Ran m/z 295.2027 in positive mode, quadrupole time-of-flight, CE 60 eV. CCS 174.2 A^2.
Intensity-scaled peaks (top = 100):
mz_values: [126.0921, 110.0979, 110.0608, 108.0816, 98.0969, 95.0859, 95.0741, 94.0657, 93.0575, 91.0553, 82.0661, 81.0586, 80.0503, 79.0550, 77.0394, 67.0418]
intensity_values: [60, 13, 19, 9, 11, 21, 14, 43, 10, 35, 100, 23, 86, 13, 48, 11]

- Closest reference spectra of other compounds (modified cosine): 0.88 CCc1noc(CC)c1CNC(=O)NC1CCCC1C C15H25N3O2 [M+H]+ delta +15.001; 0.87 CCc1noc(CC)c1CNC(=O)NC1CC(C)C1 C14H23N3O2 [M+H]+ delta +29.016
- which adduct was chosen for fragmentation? [M+H]+
- If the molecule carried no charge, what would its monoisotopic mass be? 294.1943
- Molecular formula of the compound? C16H26N2O3
- Write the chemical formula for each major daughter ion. 126.0921 C7H12NO+, 94.0657 C6H8N+, 82.0661 C5H8N+, 80.0503 C5H6N+, 77.0394 C6H5+
- Molecular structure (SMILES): CCc1noc(CC)c1CNC(=O)C1CCCOC1CC
